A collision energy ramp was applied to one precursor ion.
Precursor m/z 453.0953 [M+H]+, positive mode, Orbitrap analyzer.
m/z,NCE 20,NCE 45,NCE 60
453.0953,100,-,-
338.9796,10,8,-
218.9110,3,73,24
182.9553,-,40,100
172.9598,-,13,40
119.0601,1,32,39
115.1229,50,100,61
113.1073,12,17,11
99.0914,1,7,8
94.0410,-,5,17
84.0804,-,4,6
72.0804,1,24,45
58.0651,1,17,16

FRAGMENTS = 218.9110 C6H4BrO2S+; 119.0601 C7H7N2+; 115.1229 C6H15N2+; 113.1073 C6H13N2+; 72.0804 C4H10N+; 58.0651 C3H8N+
FORMULA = C19H25BrN4O2S
SMILES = CCN1CCN(C(CNS(=O)(=O)c2ccc(Br)cc2)c2cccnc2)CC1
